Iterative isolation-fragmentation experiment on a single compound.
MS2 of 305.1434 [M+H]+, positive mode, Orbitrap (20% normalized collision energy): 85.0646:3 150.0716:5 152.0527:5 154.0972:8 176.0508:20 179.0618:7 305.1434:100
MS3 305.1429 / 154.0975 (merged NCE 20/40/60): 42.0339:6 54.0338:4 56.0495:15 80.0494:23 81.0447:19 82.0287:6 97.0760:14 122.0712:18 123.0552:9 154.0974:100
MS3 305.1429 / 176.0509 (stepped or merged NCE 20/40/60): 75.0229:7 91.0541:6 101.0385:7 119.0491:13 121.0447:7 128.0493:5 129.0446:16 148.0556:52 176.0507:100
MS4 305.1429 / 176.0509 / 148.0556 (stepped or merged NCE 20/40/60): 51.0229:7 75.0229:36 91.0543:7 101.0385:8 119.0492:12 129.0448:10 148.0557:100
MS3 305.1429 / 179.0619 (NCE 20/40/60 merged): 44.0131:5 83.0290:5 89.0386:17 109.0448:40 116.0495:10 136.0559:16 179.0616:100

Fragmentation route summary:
C15H21N4OS+, minus C8H9NS gives C7H12N3O+
Candidate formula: C15H20N4OS
Structure, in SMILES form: COc1nc(C)cc(N(C)Cc2nc3c(s2)CCCC3)n1
